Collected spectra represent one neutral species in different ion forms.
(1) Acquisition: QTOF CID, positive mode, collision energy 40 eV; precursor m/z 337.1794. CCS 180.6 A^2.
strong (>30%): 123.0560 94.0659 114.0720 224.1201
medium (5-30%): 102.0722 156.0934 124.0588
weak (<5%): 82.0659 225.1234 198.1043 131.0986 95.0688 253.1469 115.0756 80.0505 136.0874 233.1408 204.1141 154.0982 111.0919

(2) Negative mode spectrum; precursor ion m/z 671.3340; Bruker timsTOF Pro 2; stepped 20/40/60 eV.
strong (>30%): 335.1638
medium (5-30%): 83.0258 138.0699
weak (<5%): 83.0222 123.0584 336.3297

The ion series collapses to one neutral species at 336.1721 from 337.1794 as [M+H]+, 336.1706 from 671.3340 as [2M-H]-.
formula: C15H21FN6O2
fragments: from the [M+H]+ precursor, 224.1201 C11H15FN3O+, 156.0934 C7H11FN3+, 114.0720 C6H9FN+, 102.0722 C5H9FN+, 82.0659 C5H8N+
smiles: CCc1cc(C(=O)NCC2CC(F)CN2Cc2noc(C)n2)[nH]n1
